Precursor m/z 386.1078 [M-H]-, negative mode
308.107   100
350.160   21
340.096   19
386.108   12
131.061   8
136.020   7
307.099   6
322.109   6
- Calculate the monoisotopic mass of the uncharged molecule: 387.1165
- Write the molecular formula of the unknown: C18H18FN5O2S
- The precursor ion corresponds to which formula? C18H17FN5O2S-
- Identify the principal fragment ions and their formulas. 308.107 C17H13FN4O-, 307.099 C17H12FN4O-
- Interpret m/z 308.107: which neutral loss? CH4NOS
- Substructure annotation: methoxy; aniline nitrogen; benzene ring; aryl fluoride
- Report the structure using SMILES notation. COc1cc(F)ccc1-c1ncnc(Nc2cccc(CS(C)(=N)=O)c2)n1
- Title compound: Atuveciclib
- Which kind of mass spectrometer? Orbitrap ID-X
- Which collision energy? NCE 30
